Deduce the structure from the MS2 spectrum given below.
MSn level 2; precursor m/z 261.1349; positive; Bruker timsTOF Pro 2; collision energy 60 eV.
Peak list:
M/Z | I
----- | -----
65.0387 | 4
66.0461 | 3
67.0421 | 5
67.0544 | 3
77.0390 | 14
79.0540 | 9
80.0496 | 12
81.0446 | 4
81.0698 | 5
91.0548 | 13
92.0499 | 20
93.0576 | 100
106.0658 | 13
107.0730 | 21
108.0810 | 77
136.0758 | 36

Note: [M+H]+ assumed; M = 261.1349 - 1.0073 = 260.1276 Da.
formula_candidates=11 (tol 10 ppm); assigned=C13H16N4O2; error=+1.1 ppm; rdbe=8
Fragment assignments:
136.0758 C8H10NO+, loss of C5H7N3O
108.0810 C7H10N+, loss of C6H7N3O2
107.0730 C7H9N+, loss of C6H8N3O2
106.0658 C7H8N+, loss of C6H9N3O2
93.0576 C6H7N+, loss of C7H10N3O2
92.0499 C6H6N+, loss of C7H11N3O2
80.0496 C5H6N+, loss of C8H11N3O2
Compound: N-[(4,6-dimethyl-2-oxo-1,2-dihydropyridin-3-yl)methyl]-2-(1H-pyrazol-1-yl)acetamide. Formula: C13H16N4O2. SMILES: Cc1cc(C)c(CNC(=O)Cn2cccn2)c(=O)[nH]1.
